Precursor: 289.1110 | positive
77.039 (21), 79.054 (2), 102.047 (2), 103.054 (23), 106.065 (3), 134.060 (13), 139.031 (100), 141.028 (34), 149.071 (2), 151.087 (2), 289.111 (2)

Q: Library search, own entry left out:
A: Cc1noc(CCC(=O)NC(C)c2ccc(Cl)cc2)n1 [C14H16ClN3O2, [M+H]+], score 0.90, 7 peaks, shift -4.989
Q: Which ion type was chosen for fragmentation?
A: [M+H]+
Q: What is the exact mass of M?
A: 288.1029
Q: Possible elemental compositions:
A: C11H14F2N4O3 (+1.1 ppm), C14H16N4OS (-2.6 ppm), C16H17ClN2O (+2.7 ppm), C12H23Cl2FO2 (-7.6 ppm); 37 CHNOPSFCl formulas within 10 ppm
Q: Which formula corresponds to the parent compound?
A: C16H17ClN2O
Q: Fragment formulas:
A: 139.031 C8H8Cl+; 134.060 C8H8NO+; 106.065 C7H8N+; 103.054 C8H7+; 77.039 C6H5+
Q: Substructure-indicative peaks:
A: 77.039 = phenyl
Q: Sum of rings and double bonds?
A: 9
Q: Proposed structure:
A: c1c(CNCc2ccc(C)c(Cl)c2)cccc1C(N)=O
Q: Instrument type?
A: Bruker timsTOF Pro 2
Q: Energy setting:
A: 20/40/60 eV combined
Q: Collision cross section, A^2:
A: 174.6
